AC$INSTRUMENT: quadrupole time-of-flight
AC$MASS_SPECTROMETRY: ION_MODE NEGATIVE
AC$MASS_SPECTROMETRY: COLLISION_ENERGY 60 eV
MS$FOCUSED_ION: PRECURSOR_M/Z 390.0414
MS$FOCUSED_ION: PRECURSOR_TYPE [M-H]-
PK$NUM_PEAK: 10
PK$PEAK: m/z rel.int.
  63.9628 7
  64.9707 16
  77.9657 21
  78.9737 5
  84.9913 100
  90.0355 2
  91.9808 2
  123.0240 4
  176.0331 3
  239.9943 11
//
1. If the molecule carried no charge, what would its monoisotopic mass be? 391.0483
2. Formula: C11H16F3N3O5S2
3. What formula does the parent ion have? C11H15F3N3O5S2-
4. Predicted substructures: sulfonamide, benzene ring, trifluoromethyl
5. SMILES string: CN(C)S(=O)(=O)NCCNS(=O)(=O)c1ccccc1OC(F)(F)F
